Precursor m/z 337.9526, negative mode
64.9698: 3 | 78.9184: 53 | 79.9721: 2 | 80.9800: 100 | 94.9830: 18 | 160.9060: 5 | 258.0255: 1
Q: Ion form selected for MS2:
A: [M-H]-
Q: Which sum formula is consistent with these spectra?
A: C10H14BrNO3S2
Q: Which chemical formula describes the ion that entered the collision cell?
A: C10H13BrNO3S2-
Q: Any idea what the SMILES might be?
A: C1COCCC1CNS(=O)(=O)c1ccc(Br)s1
Q: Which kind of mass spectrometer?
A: Orbitrap ID-X
Q: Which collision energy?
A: NCE 60%
